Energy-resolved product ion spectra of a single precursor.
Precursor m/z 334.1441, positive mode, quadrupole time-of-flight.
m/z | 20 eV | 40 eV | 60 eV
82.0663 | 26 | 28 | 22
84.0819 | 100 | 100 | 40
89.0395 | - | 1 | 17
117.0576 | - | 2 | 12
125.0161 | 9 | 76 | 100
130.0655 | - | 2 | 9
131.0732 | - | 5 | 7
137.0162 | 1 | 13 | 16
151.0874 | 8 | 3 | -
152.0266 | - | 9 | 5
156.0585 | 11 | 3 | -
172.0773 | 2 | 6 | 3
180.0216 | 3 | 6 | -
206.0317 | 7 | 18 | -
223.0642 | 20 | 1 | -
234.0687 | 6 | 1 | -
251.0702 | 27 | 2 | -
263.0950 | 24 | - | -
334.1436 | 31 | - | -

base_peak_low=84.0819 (C5H10N+); base_peak_high=125.0161 (C7H6Cl+)
ADDUCT: [M+H]+
FORMULA: C16H20ClN5O
NAME: N-[(3-chlorophenyl)methyl]-N-methyl-1-(piperidin-4-yl)-1H-1,2,3-triazole-4-carboxamide
SMILES: CN(Cc1cccc(Cl)c1)C(=O)c1cn(C2CCNCC2)nn1
